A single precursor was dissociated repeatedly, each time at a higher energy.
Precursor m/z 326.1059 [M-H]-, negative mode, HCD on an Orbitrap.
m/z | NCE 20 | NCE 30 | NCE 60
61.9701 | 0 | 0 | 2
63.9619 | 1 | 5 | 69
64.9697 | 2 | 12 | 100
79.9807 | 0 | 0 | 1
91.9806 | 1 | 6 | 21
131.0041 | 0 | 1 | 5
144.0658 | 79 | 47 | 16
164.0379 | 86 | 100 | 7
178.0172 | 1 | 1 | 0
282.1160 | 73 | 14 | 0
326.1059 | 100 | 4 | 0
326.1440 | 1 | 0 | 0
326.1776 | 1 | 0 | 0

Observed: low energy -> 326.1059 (C15H20NO5S-) base peak; high energy -> 64.9697 (HO2S-) base peak.
Fragmentation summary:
282.1160 C14H20NO3S-; 164.0379 C5H10NO3S-; 144.0658 C6H10NO3-; 91.9806 CH2NO2S-; 64.9697 HO2S-; 63.9619 O2S-
Which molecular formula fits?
C15H21NO5S
Output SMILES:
COC1(C(=O)O)CCN(S(=O)(=O)Cc2c(C)cccc2C)C1
